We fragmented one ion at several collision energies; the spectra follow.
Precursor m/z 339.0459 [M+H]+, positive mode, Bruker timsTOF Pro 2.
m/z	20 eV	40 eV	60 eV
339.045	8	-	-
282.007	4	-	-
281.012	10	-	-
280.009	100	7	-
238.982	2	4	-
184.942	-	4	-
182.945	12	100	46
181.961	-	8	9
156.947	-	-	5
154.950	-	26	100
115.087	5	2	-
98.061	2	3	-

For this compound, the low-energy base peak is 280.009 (C11H11BrN3O+) and the high-energy base peak is 154.950 (C6H4Br+).
Product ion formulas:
280.009 C11H11BrN3O+; 154.950 C6H4Br+
Formula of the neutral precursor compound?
C13H15BrN4O2
Assigned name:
3-({[5-(3-bromophenyl)-1,2,4-oxadiazol-3-yl]methyl}amino)butanamide
Any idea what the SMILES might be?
CC(CC(N)=O)NCc1noc(-c2cccc(Br)c2)n1
